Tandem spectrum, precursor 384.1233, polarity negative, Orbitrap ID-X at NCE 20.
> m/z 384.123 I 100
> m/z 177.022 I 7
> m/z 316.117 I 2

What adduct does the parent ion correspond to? [M-H]-. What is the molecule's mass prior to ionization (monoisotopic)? 385.1306. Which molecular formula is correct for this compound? C19H20ClN5O2. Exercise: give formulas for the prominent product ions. 177.022 C9H6ClN2-. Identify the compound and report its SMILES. O=C(NC1CC(Cn2ccnc2)CC1O)c1cn[nH]c1-c1ccc(Cl)cc1.
